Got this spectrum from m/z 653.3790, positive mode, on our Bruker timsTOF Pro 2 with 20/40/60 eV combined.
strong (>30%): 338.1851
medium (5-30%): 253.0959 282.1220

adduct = [2M+Na]+
neutral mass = 315.1947
formula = C18H25N3O2
rdbe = 8
smiles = CC1(C)CCN1C(=O)NC(CN1CCCC1=O)c1ccccc1
